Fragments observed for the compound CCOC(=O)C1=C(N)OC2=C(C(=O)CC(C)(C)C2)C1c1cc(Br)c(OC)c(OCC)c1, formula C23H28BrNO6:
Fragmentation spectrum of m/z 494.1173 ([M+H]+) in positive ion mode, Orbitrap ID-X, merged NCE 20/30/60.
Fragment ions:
83.049 178 C5H7O+
218.081 566 C12H12NO3+
264.123 999 C14H18NO4+
273.112 151
282.013 132 C12H13BrNO2+
381.070 190 C18H22BrO4+
448.076 209 C21H23BrNO5+
494.117 160 C23H29BrNO6+
